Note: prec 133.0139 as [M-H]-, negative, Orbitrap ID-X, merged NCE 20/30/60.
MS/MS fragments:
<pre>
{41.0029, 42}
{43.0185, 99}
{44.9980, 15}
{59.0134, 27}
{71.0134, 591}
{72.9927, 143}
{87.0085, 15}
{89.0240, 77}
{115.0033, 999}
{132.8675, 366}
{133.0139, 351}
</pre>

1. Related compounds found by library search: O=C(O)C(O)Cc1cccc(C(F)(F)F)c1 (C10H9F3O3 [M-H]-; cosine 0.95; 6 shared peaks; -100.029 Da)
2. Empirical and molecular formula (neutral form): C4H6O5
3. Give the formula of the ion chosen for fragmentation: C4H5O5-
4. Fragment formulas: 115.0033 C4H3O4-, 89.0240 C3H5O3-, 72.9927 C2HO3-, 71.0134 C3H3O2-, 43.0185 C2H3O-, 41.0029 C2HO-
5. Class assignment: Hydroxy acids and derivatives / Beta hydroxy acids and derivatives
6. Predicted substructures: carboxylic acid, alcohol
7. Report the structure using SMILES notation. O=C(O)CC(O)C(=O)O
8. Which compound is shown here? malic acid
